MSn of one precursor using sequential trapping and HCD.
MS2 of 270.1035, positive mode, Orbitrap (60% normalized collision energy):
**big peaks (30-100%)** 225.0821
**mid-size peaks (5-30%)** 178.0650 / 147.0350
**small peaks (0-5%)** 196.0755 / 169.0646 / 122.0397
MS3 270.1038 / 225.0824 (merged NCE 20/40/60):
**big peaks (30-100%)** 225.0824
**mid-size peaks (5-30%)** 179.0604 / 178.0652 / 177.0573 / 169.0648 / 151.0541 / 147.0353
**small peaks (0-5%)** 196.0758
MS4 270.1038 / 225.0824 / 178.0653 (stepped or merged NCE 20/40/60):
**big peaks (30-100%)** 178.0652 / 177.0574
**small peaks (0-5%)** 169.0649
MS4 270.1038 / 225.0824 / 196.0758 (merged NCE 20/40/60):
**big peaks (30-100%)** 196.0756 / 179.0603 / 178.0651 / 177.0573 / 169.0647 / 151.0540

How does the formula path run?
C15H13FN3O+, minus CH3NO gives C14H10FN2+, minus CH2FN gives C13H8N+
1. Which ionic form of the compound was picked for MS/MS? [M+H]+
2. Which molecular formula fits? C15H12FN3O
3. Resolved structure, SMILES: C1(c2ccccc2)=NC(N)C(=O)Nc2c(F)cccc21
